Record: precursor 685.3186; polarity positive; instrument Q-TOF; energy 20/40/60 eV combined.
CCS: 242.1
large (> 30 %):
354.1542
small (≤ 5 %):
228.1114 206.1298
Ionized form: [2M+Na]+. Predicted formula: C16H21N5O3. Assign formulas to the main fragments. 354.1542 C16H21N5NaO3+, 228.1114 C11H15N3NaO+. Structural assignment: CCC(C(=O)Nc1cc(C)on1)N1CCc2nn(C)c(=O)cc2C1.
